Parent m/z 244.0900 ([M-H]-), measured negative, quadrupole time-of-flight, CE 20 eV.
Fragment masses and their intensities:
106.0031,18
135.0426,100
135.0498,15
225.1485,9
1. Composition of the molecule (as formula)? C13H12FN3O
2. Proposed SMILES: CCc1nc(C#N)c(NCc2ccc(F)cc2)o1
